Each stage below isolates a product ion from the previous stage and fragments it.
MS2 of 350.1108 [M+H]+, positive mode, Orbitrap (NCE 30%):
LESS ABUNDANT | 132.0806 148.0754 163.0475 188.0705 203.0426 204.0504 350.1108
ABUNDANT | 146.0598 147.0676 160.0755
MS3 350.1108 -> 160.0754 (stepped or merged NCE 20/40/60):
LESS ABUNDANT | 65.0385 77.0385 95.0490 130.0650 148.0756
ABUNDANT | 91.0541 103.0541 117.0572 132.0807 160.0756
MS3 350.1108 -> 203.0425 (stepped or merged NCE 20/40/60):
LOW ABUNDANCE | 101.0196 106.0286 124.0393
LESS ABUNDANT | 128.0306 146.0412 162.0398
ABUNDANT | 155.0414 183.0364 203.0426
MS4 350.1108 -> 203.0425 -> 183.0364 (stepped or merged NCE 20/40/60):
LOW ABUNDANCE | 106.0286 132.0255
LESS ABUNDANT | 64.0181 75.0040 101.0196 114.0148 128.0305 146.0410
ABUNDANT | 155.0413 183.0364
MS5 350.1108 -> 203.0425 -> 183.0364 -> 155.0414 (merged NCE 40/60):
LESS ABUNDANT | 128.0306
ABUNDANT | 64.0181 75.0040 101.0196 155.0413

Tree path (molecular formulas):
C17H15F3N3O2+ -(C7H5F3N2O)-> C10H10NO+
C17H15F3N3O2+ -(C9H9NO)-> C8H6F3N2O+ -(FH)-> C8H5F2N2O+ -(CO)-> C7H5F2N2+
Question: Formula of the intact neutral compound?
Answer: C17H14F3N3O2
Question: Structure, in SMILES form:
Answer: FC(F)(F)c1ccc(NC(=O)COc2cccc3c2ccn3C)cn1
Question: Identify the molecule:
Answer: EiM08-38345
